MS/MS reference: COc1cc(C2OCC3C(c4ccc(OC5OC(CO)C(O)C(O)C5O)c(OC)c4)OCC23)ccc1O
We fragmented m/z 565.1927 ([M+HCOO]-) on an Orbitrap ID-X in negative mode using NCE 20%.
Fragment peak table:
high, 30-100% | 313.0706,357.1332 [C20H21O6-]
mid, 5-30% | 44.9976 [CHO2-],161.0446 [C6H9O5-]
